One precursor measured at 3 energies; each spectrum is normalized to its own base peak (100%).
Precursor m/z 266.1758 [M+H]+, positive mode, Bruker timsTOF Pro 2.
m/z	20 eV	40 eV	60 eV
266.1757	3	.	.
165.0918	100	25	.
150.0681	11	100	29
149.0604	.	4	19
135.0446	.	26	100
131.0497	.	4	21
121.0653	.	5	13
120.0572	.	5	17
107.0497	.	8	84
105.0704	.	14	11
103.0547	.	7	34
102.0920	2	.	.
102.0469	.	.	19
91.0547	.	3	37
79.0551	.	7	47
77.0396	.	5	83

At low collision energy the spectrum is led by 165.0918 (C10H13O2+); at high energy, 135.0446 (C8H7O2+) takes over.
fragments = 165.0918 C10H13O2+; 150.0681 C9H10O2+; 149.0604 C9H9O2+; 135.0446 C8H7O2+; 131.0497 C9H7O+; 121.0653 C8H9O+; 120.0572 C8H8O+; 107.0497 C7H7O+
formula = C15H23NO3
smiles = COc1cccc(C(C)NCC2(CO)CC2)c1OC
